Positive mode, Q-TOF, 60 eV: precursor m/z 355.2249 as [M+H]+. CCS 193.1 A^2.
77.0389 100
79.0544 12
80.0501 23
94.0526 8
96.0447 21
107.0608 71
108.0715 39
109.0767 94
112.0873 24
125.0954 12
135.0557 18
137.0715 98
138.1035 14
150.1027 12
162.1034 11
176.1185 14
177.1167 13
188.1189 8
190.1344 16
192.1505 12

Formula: C19H26N6O
Precursor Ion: C19H27N6O+
Fragments: 137.0715 C7H9N2O+; 112.0873 C5H10N3+; 109.0767 C6H9N2+; 107.0608 C6H7N2+; 77.0389 C6H5+
Smiles: Cc1cc(C(=O)N2CC(c3nc(C(C)C)n[nH]3)C(C3CC3)C2)c(C)nn1
